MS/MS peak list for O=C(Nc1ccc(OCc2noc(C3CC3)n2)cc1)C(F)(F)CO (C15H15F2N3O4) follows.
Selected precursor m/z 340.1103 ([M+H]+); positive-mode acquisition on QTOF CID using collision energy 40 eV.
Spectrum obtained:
# above 30% of base peak
119.061; 147.055 [C8H7N2O+]; 162.067; 163.074; 174.067
# 5-30%
108.045 [C3H7FNO2+]; 120.045 [C7H6NO+]; 122.061; 135.056; 146.072 [C8H8N3+]; 148.039 [C8H6NO2+]; 159.055 [C9H7N2O+]; 200.053 [C9H8F2NO2+]; 207.056; 224.084; 230.063 [C10H10F2NO3+]; 231.058; 254.074 [C11H10F2N3O2+]; 255.057; 272.085 [C11H12F2N3O3+]
